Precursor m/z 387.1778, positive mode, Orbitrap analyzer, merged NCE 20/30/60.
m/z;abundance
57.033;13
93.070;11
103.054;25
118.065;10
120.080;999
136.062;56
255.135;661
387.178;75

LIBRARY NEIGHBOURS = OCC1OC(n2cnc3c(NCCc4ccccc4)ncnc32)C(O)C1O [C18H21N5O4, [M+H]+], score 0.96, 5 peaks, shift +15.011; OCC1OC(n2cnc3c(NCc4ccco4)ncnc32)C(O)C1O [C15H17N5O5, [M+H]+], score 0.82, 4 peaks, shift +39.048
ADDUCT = [M+H]+
CANDIDATE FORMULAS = C18H22N6O4 (+0.7 ppm), C13H25F3N6O2S (-1.7 ppm), C16H27N4O5P (-3.6 ppm), C17H26N2O8 (+4.2 ppm), C14H30N2O8S (-4.6 ppm); 48 CHNOPSFCl formulas within 5 ppm
FORMULA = C18H22N6O4
FRAGMENTS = 255.135 C13H15N6+, 136.062 C5H6N5+, 120.080 C8H10N+
CLASS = Nucleosides, nucleotides, and analogues / Purine nucleosides
NAME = APNEA
SMILES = c1(N)ccc(CCNc2ncnc3c2ncn3C2OC(CO)C(O)C2O)cc1
